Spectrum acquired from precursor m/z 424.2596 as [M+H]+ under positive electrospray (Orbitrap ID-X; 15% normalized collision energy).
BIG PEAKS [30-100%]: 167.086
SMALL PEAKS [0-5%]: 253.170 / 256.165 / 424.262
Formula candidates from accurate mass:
C25H33N3O3 (+0.3 ppm), C20H36F3N3OS (-1.9 ppm), C24H38ClNO3 (-4.0 ppm); 26 CHNOPSFCl formulas within 5 ppm
Formula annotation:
C25H33N3O3
Assign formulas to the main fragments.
253.170 C17H21N2+, 167.086 C13H11+
Q: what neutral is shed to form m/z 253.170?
C8H13NO3
SMILES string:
CCC(C)C(NC(=O)N1CCN(C(c2ccccc2)c2ccccc2)CC1)C(=O)OC
